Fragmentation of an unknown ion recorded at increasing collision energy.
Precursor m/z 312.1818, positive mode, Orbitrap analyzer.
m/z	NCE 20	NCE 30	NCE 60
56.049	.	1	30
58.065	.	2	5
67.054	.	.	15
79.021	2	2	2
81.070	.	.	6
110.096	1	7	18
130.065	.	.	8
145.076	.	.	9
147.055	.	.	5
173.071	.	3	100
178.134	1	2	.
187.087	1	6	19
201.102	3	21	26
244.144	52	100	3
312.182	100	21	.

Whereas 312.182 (C17H22N5O+) is the most intense fragment under gentle conditions, 173.071 (C10H9N2O+) prevails under harsh ones.
ADDUCT: [M+H]+
FRAGMENTS: 244.144 C14H18N3O+; 201.102 C12H13N2O+; 187.087 C11H11N2O+; 173.071 C10H9N2O+; 110.096 C7H12N+; 67.054 C5H7+; 56.049 C3H6N+
FORMULA: C17H21N5O
SMILES: O=c1[nH]c2ccccc2n1C1CCN(CCn2cccn2)CC1
